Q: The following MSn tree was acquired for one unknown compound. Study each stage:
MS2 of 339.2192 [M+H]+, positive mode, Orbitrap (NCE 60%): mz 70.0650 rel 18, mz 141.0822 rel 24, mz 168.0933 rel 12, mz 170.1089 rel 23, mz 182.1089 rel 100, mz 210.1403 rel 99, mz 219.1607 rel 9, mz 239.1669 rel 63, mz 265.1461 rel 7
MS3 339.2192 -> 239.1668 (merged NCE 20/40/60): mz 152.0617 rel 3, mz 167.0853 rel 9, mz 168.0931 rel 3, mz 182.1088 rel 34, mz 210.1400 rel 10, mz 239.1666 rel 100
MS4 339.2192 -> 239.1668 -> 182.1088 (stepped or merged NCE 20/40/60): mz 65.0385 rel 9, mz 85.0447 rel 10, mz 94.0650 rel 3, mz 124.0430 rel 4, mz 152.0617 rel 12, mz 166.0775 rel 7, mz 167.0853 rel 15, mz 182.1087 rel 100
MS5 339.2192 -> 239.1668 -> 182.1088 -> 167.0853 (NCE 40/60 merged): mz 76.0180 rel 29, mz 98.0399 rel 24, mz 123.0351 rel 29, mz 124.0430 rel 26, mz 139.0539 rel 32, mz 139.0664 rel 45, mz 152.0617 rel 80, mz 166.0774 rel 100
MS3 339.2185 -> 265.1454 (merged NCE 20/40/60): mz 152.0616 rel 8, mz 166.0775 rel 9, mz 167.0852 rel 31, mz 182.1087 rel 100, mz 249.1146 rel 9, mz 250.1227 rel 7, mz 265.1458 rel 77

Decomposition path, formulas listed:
C17H28FN4O2+ -(C5H8O2)-> C12H20FN4+ -(C3H7N)-> C9H13FN3+ -(CH3)-> C8H10FN3+
C17H28FN4O2+ -(C4H10O)-> C13H18FN4O+
Formula	C17H27FN4O2
Smiles	CC(C)c1ncnc(N(C)CC2CN(C(=O)OC(C)(C)C)C2)c1F
